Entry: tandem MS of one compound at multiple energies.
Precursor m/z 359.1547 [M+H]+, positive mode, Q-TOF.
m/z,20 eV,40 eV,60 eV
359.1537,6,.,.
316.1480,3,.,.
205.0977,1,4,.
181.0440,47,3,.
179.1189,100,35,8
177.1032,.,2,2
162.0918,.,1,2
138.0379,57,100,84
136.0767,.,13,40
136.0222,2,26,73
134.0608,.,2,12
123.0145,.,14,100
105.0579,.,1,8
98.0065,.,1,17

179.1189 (C10H15N2O+) dominates at low energy and 123.0145 (C6H5NS+) at high energy.
Question: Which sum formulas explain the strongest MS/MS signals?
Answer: 181.0440 C8H9N2OS+, 179.1189 C10H15N2O+, 138.0379 C7H8NS+, 136.0767 C8H10NO+, 136.0222 C7H6NS+, 134.0608 C8H8NO+, 123.0145 C6H5NS+, 98.0065 C4H4NS+
Question: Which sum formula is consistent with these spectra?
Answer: C18H22N4O2S
Question: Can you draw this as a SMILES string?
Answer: O=C(NC(c1nccs1)C1CC1)N1CCN(c2cccc(O)c2)CC1
